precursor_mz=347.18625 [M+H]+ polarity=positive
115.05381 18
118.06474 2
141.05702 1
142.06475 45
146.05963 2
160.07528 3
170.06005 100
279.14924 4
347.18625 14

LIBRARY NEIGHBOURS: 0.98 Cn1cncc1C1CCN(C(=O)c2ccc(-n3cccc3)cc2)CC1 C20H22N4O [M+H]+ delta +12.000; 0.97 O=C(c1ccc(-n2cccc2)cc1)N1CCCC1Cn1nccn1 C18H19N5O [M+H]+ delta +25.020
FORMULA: C21H22N4O
FRAGMENTS: 279.14924 C18H19N2O+, 170.06005 C11H8NO+, 142.06475 C10H8N+
SMILES: O=C(c1ccc(-n2cccc2)cc1)N1C2CCC1CC(n1cccn1)C2
INSTRUMENT: Orbitrap ID-X
COLLISION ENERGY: stepped or merged NCE 20/30/60
